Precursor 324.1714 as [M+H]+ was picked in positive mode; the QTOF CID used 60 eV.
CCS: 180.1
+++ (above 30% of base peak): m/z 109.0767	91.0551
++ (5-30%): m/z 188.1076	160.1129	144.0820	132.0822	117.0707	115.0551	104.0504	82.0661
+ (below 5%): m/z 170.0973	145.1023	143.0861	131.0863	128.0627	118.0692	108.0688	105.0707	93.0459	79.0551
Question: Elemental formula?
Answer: C19H21N3O2
Question: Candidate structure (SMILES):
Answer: C1CCCN(C(C(=O)Nc2ccncc2C)c2ccccc2)C1=O
